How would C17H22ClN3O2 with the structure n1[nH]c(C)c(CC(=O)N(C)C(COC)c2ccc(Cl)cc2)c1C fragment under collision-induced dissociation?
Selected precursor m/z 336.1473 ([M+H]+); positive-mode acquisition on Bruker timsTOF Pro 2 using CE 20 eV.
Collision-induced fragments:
mz,intensity,formula
168.113,100,C8H14N3O+
169.042,78,C9H10ClO+
336.148,77,C17H23ClN3O2+
137.071,22,C7H9N2O+
109.076,15,C6H9N2+
304.121,7,C16H19ClN3O+
105.070,3,C8H9+
139.031,3,C8H8Cl+
Ion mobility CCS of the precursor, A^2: 187.7
